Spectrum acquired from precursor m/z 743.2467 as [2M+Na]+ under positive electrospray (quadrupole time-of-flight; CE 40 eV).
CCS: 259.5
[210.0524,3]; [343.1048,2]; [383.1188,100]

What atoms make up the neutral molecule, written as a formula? C19H18F2N2O3. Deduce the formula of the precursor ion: C38H36F4N4NaO6+.
